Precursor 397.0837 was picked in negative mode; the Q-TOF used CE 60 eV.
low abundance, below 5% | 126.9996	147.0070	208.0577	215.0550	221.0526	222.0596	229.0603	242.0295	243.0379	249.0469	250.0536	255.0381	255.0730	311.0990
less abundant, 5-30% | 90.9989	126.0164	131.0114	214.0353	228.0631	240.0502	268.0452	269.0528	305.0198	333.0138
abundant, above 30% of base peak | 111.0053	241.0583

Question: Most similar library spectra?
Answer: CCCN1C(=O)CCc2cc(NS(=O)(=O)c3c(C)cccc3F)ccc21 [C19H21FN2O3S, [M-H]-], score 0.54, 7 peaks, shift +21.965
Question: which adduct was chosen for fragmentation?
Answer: [M-H]-
Question: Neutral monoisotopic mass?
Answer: 398.0912
Question: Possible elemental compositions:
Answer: C18H17F3N2O3S (-0.6 ppm), C12H15F4N6O3P (+7.6 ppm), C25H16FO2P (+9.5 ppm); 220 CHNOPSFCl formulas within 10 ppm
Question: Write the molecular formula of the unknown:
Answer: C18H17F3N2O3S
Question: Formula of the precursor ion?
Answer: C18H16F3N2O3S-
Question: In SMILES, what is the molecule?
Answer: CCCN1C(=O)CCc2cc(NS(=O)(=O)c3c(F)cc(F)cc3F)ccc21
Question: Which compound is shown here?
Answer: 2,4,6-trifluoro-N-(2-oxo-1-propyl-1,2,3,4-tetrahydroquinolin-6-yl)benzene-1-sulfonamide
